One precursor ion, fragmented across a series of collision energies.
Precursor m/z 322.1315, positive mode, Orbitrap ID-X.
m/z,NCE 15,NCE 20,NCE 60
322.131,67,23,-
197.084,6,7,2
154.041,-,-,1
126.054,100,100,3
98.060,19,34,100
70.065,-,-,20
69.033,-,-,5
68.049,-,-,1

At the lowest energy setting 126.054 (C6H8NO2+) is the base peak; at the highest, 98.060 (C5H8NO+) is.
adduct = [M+H]+
formula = C16H20ClN3O2
smiles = O=C(CN1CCCC1=O)N1CCN(c2cccc(Cl)c2)CC1
